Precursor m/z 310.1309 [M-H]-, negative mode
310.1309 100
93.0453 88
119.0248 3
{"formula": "C16H17N5O2", "precursor_ion": "C16H16N5O2-", "smiles": "CC(C)n1nc(-c2ccco2)cc1NC(=O)Cc1cncnc1", "instrument": "Orbitrap ID-X", "collision_energy": "20% (normalized)"}
